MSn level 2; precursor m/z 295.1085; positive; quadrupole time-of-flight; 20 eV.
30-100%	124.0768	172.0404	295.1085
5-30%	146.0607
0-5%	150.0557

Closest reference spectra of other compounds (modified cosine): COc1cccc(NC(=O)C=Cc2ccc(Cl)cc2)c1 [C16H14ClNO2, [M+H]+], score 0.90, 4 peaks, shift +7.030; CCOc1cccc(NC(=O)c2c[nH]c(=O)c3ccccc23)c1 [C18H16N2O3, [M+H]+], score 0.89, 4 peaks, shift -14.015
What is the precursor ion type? [M+H]+
What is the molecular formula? C17H14N2O3
Fragment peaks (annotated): 172.0404 C10H6NO2+; 146.0607 C9H8NO+; 124.0768 C7H10NO+
Tentative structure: COc1cccc(NC(=O)c2c[nH]c(=O)c3ccccc23)c1
Record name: N-(3-methoxyphenyl)-1-oxo-1,2-dihydroisoquinoline-4-carboxamide
